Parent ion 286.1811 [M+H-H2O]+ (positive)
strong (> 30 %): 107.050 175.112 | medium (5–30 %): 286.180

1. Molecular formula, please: C18H25NO3
2. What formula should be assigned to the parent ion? C18H24NO2+
3. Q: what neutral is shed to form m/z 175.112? C6H9NO
4. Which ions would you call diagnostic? 107.050 = hydroxybenzyl
5. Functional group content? amide, alcohol, benzene ring
6. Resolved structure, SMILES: CC(O)(C(=O)NCc1ccc(OC2CCCC2)cc1)C1CC1
7. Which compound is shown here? N-{[4-(cyclopentyloxy)phenyl]methyl}-2-cyclopropyl-2-hydroxypropanamide
8. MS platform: Bruker timsTOF Pro 2
9. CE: 20 eV
10. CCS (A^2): 180.7
